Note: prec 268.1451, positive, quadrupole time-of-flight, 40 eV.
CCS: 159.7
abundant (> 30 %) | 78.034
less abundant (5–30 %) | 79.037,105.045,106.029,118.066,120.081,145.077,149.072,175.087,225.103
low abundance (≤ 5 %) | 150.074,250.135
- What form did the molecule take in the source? [M+H]+
- Exact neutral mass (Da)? 267.1372
- Formula, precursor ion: C16H18N3O+
- Major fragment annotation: 149.072 C8H9N2O+; 120.081 C8H10N+; 106.029 C6H4NO+; 105.045 C6H5N2+; 78.034 C5H4N+
- m/z 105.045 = C6H5N2+
- Interpret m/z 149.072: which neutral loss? C8H9N
- Elemental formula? C16H17N3O
- Degree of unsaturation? 10
- Moieties: amide, aniline nitrogen, benzene ring, pyridine, piperazine
- Proposed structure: O=C(c1ccccn1)N1CCN(c2ccccc2)CC1
